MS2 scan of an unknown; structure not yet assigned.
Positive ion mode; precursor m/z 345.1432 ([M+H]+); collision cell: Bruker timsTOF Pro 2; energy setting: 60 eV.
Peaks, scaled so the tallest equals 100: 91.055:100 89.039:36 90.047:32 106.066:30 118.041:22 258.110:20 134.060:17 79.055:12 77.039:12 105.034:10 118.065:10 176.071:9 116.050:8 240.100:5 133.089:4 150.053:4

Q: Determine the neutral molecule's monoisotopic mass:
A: 344.1348
Q: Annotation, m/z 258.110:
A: C13H15F3NO+
Q: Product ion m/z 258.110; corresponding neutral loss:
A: C3H5NO2
Q: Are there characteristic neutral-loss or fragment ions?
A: 105.034 = benzoyl
Q: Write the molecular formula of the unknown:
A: C16H19F3N2O3
Q: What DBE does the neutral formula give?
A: 7
Q: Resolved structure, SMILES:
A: c1(C(=O)N2CCCC(O)(C(F)(F)F)C2)ccc(CNC(C)=O)cc1
